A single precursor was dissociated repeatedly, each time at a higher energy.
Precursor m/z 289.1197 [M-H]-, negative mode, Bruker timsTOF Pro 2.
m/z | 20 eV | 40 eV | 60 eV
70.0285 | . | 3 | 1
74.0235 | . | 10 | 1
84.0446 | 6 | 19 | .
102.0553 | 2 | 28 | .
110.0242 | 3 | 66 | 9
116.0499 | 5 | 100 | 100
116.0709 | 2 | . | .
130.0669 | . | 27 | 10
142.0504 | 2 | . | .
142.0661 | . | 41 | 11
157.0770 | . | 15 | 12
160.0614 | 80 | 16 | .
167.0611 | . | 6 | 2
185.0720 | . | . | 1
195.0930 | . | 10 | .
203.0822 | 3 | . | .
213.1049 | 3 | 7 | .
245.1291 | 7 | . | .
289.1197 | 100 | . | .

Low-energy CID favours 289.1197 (C15H17N2O4-), whereas high-energy CID favours 116.0499 (C8H6N-).
1. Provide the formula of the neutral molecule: C15H18N2O4
2. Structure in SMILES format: OC(=O)C(Cc1c[nH]c2ccccc12)NC(=O)C(C)OC
3. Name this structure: 3-(1H-indol-3-yl)-2-(2-methoxypropanamido)propanoic acid
